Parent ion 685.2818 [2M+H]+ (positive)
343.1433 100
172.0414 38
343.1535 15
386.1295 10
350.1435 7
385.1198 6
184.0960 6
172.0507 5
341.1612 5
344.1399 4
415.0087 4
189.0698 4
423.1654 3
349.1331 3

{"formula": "C22H18N2O2", "fragments": "343.1433 C22H19N2O2+", "groups": "amide, benzene ring", "smiles": "O=C(NCCc1cccc2ccccc12)c1ccc(-c2cnco2)cc1", "instrument": "Bruker timsTOF Pro 2", "collision_energy": "stepped 20/40 eV"}
